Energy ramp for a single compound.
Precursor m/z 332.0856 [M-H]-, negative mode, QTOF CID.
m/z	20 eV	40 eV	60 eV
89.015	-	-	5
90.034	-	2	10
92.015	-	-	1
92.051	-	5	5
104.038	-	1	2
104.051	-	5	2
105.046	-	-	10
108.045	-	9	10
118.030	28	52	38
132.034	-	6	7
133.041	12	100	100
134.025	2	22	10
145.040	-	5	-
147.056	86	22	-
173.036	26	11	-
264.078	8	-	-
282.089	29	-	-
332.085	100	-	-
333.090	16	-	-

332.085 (C16H12F2N3O3-) is most intense at low collision energy but is overtaken by 133.041 (C7H5N2O-) at high collision energy.
{"formula": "C16H13F2N3O3", "smiles": "Cc1ccn(CC(=O)Nc2ccccc2OC(F)F)c(=O)c1C#N"}
